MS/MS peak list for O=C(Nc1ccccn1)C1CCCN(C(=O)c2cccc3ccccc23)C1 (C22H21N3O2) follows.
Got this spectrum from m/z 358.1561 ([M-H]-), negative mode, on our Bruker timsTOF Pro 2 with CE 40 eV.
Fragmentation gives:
93.0459[100];106.0307[3];127.0554[26];149.0710[2];221.0836[2];236.1098[6];264.1019[5]
Collision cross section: 195.8
